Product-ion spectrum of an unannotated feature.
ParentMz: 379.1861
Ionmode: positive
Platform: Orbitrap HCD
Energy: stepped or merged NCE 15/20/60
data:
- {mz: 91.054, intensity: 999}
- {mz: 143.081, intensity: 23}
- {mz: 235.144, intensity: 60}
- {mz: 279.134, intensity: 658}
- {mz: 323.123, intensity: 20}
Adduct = [M+H]+
Formula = C19H26N2O6
Smiles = c1ccc(COC(=O)N2CC(NC(=O)OC(C)(C)C)CC2C(=O)OC)cc1
